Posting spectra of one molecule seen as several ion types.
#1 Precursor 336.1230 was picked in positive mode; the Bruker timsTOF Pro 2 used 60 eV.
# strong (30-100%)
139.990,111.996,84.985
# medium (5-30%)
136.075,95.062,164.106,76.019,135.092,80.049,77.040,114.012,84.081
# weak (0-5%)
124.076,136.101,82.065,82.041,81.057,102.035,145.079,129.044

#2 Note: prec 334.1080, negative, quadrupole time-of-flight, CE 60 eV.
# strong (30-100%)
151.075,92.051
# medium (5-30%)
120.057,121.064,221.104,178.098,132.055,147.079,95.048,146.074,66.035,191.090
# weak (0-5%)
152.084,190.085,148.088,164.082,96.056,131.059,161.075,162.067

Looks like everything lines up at 335.1157 from 336.1230 as [M+H]+, 335.1153 from 334.1080 as [M-H]- neutral.
Composition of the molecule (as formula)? C15H18ClN5O2. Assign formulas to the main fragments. from the [M-H]- precursor, 221.104 C10H13N4O2-; 178.098 C9H12N3O-; 132.055 C7H6N3-; 120.057 C6H6N3-; 92.051 C6H6N-. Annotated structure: COCc1n[nH]c(C2CCCCN2C(=O)c2ccncc2Cl)n1.
